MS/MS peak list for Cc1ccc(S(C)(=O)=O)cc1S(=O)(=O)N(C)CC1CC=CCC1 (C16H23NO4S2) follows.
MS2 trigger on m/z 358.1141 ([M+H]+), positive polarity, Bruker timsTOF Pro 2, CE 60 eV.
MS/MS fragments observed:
# mass  Abundance  Ion
107.0497  100
95.0861  47  C7H11+
77.0394  46  C6H5+
67.0551  27  C5H7+
90.0467  23  C7H6+
79.0549  21  C6H7+
82.0658  20  C5H8N+
93.0704  19  C7H9+
91.0542  15  C7H7+
169.0324  14  C8H9O2S+
89.0392  9  C7H5+
96.0811  9  C6H10N+
80.0624  6  C6H8+
65.0398  6  C5H5+
124.1121  3  C8H14N+
121.0288  3
